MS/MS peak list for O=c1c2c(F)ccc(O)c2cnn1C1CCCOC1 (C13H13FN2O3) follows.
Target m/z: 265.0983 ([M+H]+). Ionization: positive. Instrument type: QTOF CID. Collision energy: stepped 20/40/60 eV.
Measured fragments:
mz = { 83.030, 85.065, 96.037, 108.025, 123.024, 124.032, 136.020, 152.027, 163.031, 164.015, 166.030, 181.041, 193.041, 265.099 };
intensity = { 2, 3, 2, 6, 6, 5, 2, 9, 3, 8, 4, 88, 5, 100 };
assignment = ["", "C5H9O+", "", "", "", "", "", "", "C8H4FN2O+", "C8H3FNO2+", "", "C8H6FN2O2+", "C9H6FN2O2+", "C13H14FN2O3+"]
CCS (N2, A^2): 152.9
